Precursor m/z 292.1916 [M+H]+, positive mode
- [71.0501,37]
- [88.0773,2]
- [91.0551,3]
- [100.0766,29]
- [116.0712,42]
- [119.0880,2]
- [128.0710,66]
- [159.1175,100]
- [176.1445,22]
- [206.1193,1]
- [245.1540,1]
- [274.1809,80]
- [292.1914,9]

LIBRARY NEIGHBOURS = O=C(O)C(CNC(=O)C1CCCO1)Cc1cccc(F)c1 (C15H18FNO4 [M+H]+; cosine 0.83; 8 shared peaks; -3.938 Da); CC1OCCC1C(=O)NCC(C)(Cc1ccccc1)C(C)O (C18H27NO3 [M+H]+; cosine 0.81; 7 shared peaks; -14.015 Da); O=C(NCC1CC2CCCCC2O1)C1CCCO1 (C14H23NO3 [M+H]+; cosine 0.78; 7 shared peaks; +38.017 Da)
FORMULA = C17H25NO3
PRECURSOR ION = C17H26NO3+
FRAGMENTS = 274.1809 C17H24NO2+, 159.1175 C12H15+, 128.0710 C6H10NO2+
DIAGNOSTIC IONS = 91.0551 = benzyl/tropylium
RDBE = 6
SMILES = CC(O)C(C)(CNC(=O)C1CCCO1)Cc1ccccc1
INSTRUMENT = Bruker timsTOF Pro 2
COLLISION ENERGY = 20 eV
